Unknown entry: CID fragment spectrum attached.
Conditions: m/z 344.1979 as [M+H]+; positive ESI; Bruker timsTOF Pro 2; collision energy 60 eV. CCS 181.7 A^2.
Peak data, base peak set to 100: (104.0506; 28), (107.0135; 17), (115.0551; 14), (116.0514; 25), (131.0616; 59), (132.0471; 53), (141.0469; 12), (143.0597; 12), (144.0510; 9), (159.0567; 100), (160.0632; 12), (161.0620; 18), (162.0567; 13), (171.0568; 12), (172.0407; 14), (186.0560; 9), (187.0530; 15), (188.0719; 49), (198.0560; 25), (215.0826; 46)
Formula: C19H25N3O3
Give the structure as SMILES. OC1(CNCc2c[nH]nc2-c2ccc3c(c2)OCCO3)CCCCC1
